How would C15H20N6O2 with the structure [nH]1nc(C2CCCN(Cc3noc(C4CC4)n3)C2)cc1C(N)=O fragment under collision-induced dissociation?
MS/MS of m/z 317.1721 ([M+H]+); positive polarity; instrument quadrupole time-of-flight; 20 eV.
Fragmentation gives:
|质荷比|相对强度|
|---|---|
|207.124|1.00|
|317.172|0.70|
|190.098|0.33|
|300.146|0.13|
Ion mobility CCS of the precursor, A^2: 178.0
